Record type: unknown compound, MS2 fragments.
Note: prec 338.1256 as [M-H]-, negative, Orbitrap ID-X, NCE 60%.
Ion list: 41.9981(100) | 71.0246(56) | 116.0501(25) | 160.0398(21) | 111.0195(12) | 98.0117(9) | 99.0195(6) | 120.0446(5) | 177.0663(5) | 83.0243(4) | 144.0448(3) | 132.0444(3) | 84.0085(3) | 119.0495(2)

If [M-H]- is correct, the neutral compound is 338.1256 + 1.0073 = 339.1329 Da.
A 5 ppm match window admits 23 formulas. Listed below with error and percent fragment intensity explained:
C17H17N5O3 -0.8 ppm, 100%
C11H18N9O2P +2.3 ppm, 100%
C14H18FN5O4 -4.1 ppm, 100%
Equal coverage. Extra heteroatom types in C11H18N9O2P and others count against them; C17H17N5O3 stands (-0.8 ppm, RDBE 12).
Main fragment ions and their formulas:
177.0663 C9H9N2O2-, loss of C8H7N3O
160.0398 C9H6NO2-, loss of C8H10N4O
116.0501 C8H6N-, loss of C9H10N4O3
111.0195 C4H3N2O2-, loss of C13H13N3O
99.0195 C3H3N2O2-, loss of C14H13N3O
71.0246 C2H3N2O-, loss of C15H13N3O2
41.9981 CNO-, loss of C16H16N4O2; cyanate
Interpreted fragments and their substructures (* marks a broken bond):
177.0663 *NC(=O)CNC(=O)c1ccccc1
160.0398 *C(=O)CNC(=O)c1ccccc1
111.0195 *CNC(=O)CNC(*)=O
99.0195 *NC(=O)CNC(*)=O
Assigned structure Cn1cccc1-c1noc(CNC(=O)CNC(=O)c2ccccc2)n1; molecular formula C17H17N5O3.
